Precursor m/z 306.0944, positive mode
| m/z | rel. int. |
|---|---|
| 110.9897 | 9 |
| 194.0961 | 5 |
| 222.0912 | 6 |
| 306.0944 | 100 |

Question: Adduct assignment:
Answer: [M+H]+
Question: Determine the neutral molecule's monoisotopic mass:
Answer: 305.0874
Question: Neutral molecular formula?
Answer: C19H15NOS
Question: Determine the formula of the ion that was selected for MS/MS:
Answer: C19H16NOS+
Question: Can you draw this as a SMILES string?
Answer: c12ccccc1N(C(=O)c1cccs1)c1ccccc1CC2
Question: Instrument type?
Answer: Orbitrap ID-X
Question: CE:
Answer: NCE 20%
